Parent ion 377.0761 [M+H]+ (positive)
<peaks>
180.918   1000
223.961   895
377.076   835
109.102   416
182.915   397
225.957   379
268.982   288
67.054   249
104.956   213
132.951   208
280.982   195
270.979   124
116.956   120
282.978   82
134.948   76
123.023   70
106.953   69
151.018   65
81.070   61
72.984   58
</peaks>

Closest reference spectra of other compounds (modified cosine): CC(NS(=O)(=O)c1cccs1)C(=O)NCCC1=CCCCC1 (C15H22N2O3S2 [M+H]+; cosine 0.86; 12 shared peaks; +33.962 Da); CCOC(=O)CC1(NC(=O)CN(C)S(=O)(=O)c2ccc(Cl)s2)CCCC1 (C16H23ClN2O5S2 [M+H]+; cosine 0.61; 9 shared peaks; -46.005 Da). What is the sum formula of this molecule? C15H21ClN2O3S2. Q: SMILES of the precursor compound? CN(CC(=O)NCCC1=CCCCC1)S(=O)(=O)c1ccc(Cl)s1. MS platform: Bruker timsTOF Pro 2. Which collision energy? 20/40/60 eV combined. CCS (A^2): 186.2.
